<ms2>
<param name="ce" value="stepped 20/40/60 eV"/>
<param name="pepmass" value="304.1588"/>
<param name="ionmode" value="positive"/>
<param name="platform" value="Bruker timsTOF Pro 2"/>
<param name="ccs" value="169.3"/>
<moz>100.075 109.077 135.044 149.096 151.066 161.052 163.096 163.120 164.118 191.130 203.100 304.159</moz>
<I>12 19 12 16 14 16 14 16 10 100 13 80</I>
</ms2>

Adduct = [M+H]+
Candidate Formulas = C15H21N5S (-0.8 ppm), C11H23F2NO6 (+7.2 ppm), C15H26FNS2 (+8.1 ppm), C9H23F2N5O2S (-8.3 ppm), C7H17F4N9 (-9.2 ppm); 19 CHNOPSFCl formulas within 10 ppm
Formula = C15H21N5S
Groups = secondary amine; pyrrolidine; thiophene; pyrimidine
Smiles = CNc1cc(N2CCCC2CNCc2ccsc2)ncn1
